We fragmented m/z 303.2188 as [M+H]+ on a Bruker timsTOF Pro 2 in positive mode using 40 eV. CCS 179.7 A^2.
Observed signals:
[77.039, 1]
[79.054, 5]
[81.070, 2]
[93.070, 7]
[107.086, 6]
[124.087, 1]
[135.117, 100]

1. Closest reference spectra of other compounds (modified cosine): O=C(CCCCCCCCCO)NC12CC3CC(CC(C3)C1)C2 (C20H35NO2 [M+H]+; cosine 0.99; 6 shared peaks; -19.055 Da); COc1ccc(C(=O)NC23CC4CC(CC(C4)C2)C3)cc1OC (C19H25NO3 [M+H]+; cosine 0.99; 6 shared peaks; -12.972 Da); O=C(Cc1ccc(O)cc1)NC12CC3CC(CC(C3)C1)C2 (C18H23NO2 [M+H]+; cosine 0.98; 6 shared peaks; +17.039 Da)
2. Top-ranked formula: C17H26N4O
3. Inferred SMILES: O=C(CCCCc1c[nH]nn1)NC12CC3CC(CC(C3)C1)C2
4. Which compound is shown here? N-(adamantan-1-yl)-5-(1H-1,2,3-triazol-4-yl)pentanamide
